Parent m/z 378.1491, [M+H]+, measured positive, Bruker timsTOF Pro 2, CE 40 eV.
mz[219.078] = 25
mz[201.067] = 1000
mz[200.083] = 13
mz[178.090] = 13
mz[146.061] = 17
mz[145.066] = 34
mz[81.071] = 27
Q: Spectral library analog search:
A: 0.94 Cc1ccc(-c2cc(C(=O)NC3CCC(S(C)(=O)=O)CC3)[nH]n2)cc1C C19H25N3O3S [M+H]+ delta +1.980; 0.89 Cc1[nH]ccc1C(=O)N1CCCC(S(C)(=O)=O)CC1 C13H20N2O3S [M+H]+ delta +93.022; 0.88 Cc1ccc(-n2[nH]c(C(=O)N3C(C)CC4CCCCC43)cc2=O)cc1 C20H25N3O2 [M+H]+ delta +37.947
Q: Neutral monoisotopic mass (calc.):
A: 377.1409
Q: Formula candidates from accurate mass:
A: C18H23N3O4S (+2.4 ppm), C15H22ClF2N5O2 (-3.1 ppm), C16H26ClFN3O2P (-4.5 ppm), C19H24NO5P (+6.9 ppm), C11H24FN3O10 (-7.3 ppm); 97 CHNOPSFCl formulas within 10 ppm
Q: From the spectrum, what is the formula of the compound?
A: C18H23N3O4S
Q: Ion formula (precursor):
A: C18H24N3O4S+
Q: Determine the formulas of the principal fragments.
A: 201.067 C11H9N2O2+
Q: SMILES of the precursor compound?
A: COc1cccc(-c2cc(C(=O)NC3CCC(S(C)(=O)=O)CC3)[nH]n2)c1
